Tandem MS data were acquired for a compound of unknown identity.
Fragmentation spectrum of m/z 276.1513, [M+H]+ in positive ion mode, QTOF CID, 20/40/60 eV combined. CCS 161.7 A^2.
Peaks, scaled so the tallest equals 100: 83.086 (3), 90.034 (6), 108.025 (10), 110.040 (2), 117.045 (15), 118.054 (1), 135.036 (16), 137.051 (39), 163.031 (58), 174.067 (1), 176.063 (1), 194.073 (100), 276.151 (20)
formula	C15H18FN3O
smiles	CN(C(=O)c1ccc2[nH]cnc2c1F)C1(C)CCCC1
